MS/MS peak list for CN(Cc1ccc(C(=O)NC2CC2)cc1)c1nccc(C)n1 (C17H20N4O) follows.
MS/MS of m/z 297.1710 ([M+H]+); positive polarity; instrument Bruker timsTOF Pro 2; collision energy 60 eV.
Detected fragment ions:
77.039=20 = C6H5+; 89.039=37 = C7H5+; 90.047=100 = C7H6+; 91.054=38 = C7H7+; 93.045=10 = C5H5N2+; 103.055=14 = C8H7+; 105.071=10 = C8H9+; 115.055=7; 117.058=13 = C8H7N+; 117.070=11; 118.042=25 = C6H4N3+; 119.086=6; 127.055=41; 128.063=89; 130.066=33 = C9H8N+; 131.073=16 = C9H9N+; 136.088=5 = C7H10N3+; 144.081=7 = C10H10N+; 196.087=7 = C12H10N3+; 197.094=5
Ion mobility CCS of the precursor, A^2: 179.2
